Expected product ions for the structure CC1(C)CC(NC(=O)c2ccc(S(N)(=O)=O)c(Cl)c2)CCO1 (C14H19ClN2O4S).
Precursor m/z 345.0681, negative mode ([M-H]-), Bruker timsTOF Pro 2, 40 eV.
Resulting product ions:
345.0720 <6>, 309.0909 <5> "C14H17N2O4S-", 281.1040 <93>, 197.0032 <6> "C7H5N2O3S-", 189.9726 <7> "C6H5ClNO2S-", 126.0114 <100> "C6H5ClN-", 90.0349 <17>, 77.9648 <16> "NO2S-"
Collision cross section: 198.6
